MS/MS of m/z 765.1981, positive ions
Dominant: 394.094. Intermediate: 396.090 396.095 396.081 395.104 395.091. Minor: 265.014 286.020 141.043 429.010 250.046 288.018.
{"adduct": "[2M+Na]+", "formula": "C19H18ClN3O3", "rdbe": "12", "groups": "amide; benzene ring; pyridine; aryl chloride", "smiles": "Cc1ccnc(NC(=O)CN(C)C(=O)C2=Cc3cc(Cl)ccc3OC2)c1", "instrument": "Bruker timsTOF Pro 2", "collision_energy": "60 eV", "ccs": "267.4"}
